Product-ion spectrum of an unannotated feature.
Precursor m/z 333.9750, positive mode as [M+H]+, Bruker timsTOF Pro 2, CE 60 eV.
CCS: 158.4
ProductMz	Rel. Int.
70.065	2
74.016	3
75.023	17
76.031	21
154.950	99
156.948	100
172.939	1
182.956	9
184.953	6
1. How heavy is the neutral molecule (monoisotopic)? 332.9670
2. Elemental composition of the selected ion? C11H13BrNO4S+
3. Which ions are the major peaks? 154.950 C6H4Br+, 76.031 C6H4+, 75.023 C6H3+
4. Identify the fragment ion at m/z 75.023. C6H3+
5. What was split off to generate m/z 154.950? C5H9NO4S
6. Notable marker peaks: 70.065 = pyrrolinium (proline/pyrrolidine immonium)
7. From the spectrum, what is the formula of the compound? C11H12BrNO4S
8. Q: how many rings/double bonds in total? 6
9. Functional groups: carboxylic acid, sulfonamide, benzene ring, pyrrolidine, aryl bromide
10. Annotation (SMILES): O=C(O)C1CCCN1S(=O)(=O)c1ccc(Br)cc1
11. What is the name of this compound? 1-(4-bromobenzenesulfonyl)pyrrolidine-2-carboxylic acid
